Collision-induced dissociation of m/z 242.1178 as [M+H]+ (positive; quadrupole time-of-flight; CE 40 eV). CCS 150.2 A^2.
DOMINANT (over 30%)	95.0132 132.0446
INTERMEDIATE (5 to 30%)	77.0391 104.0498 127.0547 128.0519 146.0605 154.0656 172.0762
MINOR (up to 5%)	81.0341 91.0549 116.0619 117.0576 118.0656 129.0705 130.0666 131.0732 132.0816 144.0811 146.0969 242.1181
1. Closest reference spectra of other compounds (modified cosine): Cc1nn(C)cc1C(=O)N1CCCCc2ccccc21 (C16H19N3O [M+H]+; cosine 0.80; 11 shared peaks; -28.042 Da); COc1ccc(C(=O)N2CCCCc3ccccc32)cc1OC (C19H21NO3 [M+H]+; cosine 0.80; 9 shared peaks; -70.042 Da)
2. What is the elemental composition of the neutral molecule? C15H15NO2
3. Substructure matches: amide; benzene ring; furan
4. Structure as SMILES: O=C(c1ccco1)N1CCCCc2ccccc21
5. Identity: 1-(furan-2-carbonyl)-2,3,4,5-tetrahydro-1H-1-benzazepine
